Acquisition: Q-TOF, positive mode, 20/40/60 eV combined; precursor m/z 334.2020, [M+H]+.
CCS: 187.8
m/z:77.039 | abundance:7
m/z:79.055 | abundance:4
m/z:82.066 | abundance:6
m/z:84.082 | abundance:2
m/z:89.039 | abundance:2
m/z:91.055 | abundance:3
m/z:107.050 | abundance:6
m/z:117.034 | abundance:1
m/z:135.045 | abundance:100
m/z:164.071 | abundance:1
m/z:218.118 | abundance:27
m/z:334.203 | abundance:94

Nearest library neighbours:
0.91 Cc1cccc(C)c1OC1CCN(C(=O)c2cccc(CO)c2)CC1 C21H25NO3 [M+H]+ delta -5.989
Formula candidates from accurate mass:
C16H28FNO5 (-1.3 ppm), C19H27NO4 (+2.1 ppm), C17H29F2NOS (+2.8 ppm); 20 CHNOPSFCl formulas within 10 ppm
Provide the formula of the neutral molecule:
C19H27NO4
Product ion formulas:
218.118 C13H16NO2+, 135.045 C8H7O2+, 107.050 C7H7O+, 82.066 C5H8N+, 79.055 C6H7+, 77.039 C6H5+
Assigned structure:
O=C(O)c1cccc(CN2CCC(OCC3CCCCO3)CC2)c1
